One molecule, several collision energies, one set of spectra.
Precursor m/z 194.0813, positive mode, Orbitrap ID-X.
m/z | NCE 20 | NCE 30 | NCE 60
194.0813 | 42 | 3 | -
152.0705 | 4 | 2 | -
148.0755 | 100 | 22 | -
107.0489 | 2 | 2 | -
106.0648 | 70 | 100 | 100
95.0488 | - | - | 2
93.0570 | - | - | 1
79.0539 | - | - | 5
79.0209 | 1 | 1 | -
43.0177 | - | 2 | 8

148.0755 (C9H10NO+) dominates at low energy and 106.0648 (C7H8N+) at high energy.
adduct: [M+H]+
fragments: 148.0755 C9H10NO+; 106.0648 C7H8N+
formula: C10H11NO3
class: Benzenoids > Benzene and substituted derivatives
name: actarit
smiles: CC(=O)Nc1ccc(CC(=O)O)cc1
